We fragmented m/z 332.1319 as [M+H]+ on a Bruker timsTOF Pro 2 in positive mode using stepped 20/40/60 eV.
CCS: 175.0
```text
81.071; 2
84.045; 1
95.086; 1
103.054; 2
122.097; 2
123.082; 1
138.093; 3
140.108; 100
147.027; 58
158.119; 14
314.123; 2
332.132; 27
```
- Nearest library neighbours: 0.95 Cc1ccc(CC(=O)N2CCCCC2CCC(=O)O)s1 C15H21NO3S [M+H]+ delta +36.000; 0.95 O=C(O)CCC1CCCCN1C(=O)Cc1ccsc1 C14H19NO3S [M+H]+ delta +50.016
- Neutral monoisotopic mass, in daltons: 331.1242
- Suggest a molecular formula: C18H21NO3S
- Precursor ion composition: C18H22NO3S+
- Which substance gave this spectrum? 3-{1-[2-(1-benzothiophen-3-yl)acetyl]piperidin-2-yl}propanoic acid
- Give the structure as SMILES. O=C(O)CCC1CCCCN1C(=O)Cc1csc2ccccc12
